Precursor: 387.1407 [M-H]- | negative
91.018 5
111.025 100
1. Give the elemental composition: C17H25FN2O5S
2. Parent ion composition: C17H24FN2O5S-
3. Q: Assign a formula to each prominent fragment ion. 111.025 C6H4FO-, 91.018 C6H3O-
4. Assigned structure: O(CCN(CC(=O)O)C1CCN(S(=O)(=O)CC)CC1)c1ccccc1F
5. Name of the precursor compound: 2-{[1-(ethanesulfonyl)piperidin-4-yl][2-(2-fluorophenoxy)ethyl]amino}acetic acid
6. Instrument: Bruker timsTOF Pro 2
7. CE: 60 eV
8. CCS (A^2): 199.5
